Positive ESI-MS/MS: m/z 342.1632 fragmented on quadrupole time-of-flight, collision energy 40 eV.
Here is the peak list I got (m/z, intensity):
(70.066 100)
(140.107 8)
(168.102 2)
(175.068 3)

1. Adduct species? [M+H]+
2. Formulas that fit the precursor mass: C16H21F2N3O3 (+2.4 ppm), C11H22ClF2N7O (+4.9 ppm), C24H20FN (-6.0 ppm), C14H21ClFN7 (+8.3 ppm), C14H20F5N3O (+9.6 ppm); 43 CHNOPSFCl formulas within 10 ppm
3. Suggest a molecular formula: C16H21F2N3O3
4. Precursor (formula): C16H22F2N3O3+
5. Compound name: 1-butanoyl-N-[6-(2,2-difluoroethoxy)pyridin-2-yl]pyrrolidine-2-carboxamide
6. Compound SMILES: CCCC(=O)N1CCCC1C(=O)Nc1cccc(OCC(F)F)n1
